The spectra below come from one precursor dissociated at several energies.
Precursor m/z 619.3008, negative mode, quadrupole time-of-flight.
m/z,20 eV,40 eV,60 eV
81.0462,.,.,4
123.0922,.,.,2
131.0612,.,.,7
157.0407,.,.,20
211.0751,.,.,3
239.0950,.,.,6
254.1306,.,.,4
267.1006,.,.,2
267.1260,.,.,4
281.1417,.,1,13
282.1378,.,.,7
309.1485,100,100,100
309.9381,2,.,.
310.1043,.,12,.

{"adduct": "[2M-H]-", "fragments": "309.1485 C16H17N6O-", "formula": "C16H18N6O", "smiles": "Cc1nn(C(C)C)cc1C(=O)Nc1cccc(-c2cn[nH]n2)c1"}
